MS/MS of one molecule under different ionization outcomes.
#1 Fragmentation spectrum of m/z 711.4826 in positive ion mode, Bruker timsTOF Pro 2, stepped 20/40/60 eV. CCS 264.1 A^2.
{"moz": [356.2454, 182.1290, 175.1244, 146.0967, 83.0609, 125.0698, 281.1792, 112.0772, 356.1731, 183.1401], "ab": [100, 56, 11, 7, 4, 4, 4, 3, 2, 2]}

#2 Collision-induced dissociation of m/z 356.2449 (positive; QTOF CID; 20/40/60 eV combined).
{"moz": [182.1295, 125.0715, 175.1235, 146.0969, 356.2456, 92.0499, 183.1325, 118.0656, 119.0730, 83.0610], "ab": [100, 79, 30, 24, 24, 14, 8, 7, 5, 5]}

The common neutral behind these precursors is 355.2377 from 711.4826 as [2M+H]+; 355.2376 from 356.2449 as [M+H]+.
Assigned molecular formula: C20H29N5O
Annotated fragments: from the [2M+H]+ precursor, 356.2454 C20H30N5O+; 182.1290 C9H16N3O+; 175.1244 C11H15N2+; 146.0967 C10H12N+; 83.0609 C4H7N2+
Which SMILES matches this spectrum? CN1CCOC(CNC(c2cccnc2)C2CCC2)C1c1cncn1C
